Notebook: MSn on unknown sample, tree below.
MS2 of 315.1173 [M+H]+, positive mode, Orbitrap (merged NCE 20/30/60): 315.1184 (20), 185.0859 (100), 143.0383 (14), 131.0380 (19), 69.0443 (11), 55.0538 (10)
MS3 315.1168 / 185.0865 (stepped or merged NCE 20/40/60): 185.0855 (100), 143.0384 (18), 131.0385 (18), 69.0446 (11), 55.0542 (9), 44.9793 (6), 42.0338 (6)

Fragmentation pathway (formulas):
C10H19N8S2+, minus C3H6N4S gives C7H13N4S+
Formula	C10H18N8S2
Name	3-[4-[(4-amino-5-methyl-1,2,4-triazol-3-yl)sulfanyl]butylsulfanyl]-5-methyl-1,2,4-triazol-4-amine
Smiles	n1nc(C)n(N)c1SCCCCSc1nnc(C)n1N
